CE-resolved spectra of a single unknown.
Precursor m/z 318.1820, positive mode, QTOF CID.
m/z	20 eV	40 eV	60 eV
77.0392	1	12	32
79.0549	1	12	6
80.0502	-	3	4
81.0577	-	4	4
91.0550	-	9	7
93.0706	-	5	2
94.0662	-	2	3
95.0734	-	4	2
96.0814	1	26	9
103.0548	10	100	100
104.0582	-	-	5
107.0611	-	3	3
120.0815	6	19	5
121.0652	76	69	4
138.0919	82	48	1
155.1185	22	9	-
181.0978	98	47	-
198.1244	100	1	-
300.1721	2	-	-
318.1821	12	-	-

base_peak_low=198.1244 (C9H16N3O2+); base_peak_high=103.0548 (C8H7+)
Q: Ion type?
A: [M+H]+
Q: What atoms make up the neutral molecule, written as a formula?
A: C17H23N3O3
Q: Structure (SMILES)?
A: Cc1noc(C)c1C(C)CNC(=O)NC(CO)c1ccccc1
